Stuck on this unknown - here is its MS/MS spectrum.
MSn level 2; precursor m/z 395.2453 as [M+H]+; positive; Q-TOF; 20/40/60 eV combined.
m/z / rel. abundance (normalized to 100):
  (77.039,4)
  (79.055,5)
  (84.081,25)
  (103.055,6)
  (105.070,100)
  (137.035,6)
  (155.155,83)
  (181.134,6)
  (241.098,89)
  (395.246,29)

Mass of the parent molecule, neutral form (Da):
394.2369
What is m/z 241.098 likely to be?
C14H13N2O2+
Characteristic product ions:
77.039 = phenyl
Molecular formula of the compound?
C23H30N4O2
Anyone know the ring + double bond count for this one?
11
Give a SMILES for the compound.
O=C(Nc1ccc(OCCc2ccccc2)nc1)N1CCC(CN2CCCC2)C1
